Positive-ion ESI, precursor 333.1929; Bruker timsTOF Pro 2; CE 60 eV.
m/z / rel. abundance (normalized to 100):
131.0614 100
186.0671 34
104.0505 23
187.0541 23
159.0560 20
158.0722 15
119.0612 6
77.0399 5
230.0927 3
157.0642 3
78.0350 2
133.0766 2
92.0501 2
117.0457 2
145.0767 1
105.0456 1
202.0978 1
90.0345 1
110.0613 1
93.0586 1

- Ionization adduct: [M+H]+
- What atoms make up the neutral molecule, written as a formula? C17H24N4O3
- Which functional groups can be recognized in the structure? amide, methoxy, tertiary amine, pyridine
- Elucidated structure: COCCN(CCN(C)C)C(=O)c1coc(-c2ccnc(C)c2)n1
